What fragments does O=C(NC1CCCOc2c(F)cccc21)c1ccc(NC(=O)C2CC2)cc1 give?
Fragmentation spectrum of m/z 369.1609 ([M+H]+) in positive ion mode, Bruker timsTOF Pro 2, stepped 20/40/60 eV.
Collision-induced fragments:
mz | rel_int | assignment
----- | ----- | -----
109.0457 | 162 | C7H6F+
115.0553 | 85 | 
117.0708 | 192 | 
120.0455 | 196 | 
125.0409 | 195 | C7H6FO+
145.0662 | 150 | 
150.0487 | 59 | C9H7FO+
162.0924 | 63 | 
165.0722 | 864 | C10H10FO+
188.0719 | 117 | 
205.0983 | 999 | 
369.1615 | 87 | C21H22FN2O3+
